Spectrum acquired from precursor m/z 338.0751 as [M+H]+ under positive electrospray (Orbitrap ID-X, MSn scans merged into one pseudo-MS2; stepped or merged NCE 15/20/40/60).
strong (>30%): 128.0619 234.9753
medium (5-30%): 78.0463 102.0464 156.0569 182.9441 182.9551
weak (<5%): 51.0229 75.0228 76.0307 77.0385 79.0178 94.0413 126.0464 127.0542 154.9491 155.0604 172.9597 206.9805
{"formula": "C16H20BrNO2", "smiles": "CCOCCCNCc1ccc(-c2ccc(Br)cc2)o1"}
